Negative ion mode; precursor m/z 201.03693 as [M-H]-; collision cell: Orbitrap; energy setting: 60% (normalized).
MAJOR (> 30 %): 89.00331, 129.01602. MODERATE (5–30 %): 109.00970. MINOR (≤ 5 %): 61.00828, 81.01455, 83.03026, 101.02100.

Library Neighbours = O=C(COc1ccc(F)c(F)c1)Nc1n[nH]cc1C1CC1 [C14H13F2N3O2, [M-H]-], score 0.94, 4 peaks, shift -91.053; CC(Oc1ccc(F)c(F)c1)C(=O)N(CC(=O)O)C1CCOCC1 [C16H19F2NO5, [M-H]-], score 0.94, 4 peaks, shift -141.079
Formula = C9H8F2O3
Smiles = c1cc(OC(C)C(=O)O)cc(F)c1F
Name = 2-(3,4-difluorophenoxy)propanoic acid
